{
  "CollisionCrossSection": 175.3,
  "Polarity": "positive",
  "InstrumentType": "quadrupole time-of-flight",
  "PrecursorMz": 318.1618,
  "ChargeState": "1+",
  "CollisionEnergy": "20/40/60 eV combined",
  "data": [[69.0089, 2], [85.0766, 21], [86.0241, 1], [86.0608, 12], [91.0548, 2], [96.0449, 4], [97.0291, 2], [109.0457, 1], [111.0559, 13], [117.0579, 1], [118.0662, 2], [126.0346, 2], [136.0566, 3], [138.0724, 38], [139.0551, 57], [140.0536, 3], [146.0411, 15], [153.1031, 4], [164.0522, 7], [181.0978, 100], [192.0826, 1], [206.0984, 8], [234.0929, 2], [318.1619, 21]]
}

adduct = [M+H]+
formula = C17H20FN3O2
groups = amide, benzene ring, aryl fluoride
smiles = CCCc1noc(CCCC(=O)N2CCc3c(F)cccc32)n1
name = 1-(4-fluoro-2,3-dihydro-1H-indol-1-yl)-4-(3-propyl-1,2,4-oxadiazol-5-yl)butan-1-one
